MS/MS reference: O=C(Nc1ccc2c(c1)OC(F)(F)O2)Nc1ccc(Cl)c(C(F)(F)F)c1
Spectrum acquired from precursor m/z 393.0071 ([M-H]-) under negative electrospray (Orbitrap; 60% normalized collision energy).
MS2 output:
dominant [over 30%]: [193.999 [C7H4ClF3N-]]
intermediate [5 to 30%]: [78.034 [C5H4N-], 104.014 [C6H2NO-], 106.029 [C6H4NO-]]
minor [up to 5%]: [76.019 [C5H2N-], 132.009 [C7H2NO2-], 172.021 [C7H4F2NO2-]]
